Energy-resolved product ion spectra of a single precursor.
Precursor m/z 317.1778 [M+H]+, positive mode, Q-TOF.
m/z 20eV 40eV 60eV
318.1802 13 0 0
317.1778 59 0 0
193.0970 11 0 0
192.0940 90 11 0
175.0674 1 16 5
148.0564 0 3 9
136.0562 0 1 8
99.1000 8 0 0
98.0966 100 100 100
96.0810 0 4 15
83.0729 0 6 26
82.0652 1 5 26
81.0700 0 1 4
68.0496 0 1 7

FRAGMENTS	192.0940 C10H11FN3+; 175.0674 C10H8FN2+; 98.0966 C6H12N+; 96.0810 C6H10N+; 83.0729 C5H9N+; 82.0652 C5H8N+
FORMULA	C17H21FN4O
SMILES	Cc1c(NC(=O)C2NCCC2(C)C)cnn1-c1ccccc1F
NAME	N-[1-(2-fluorophenyl)-5-methyl-1H-pyrazol-4-yl]-3,3-dimethylpyrrolidine-2-carboxamide
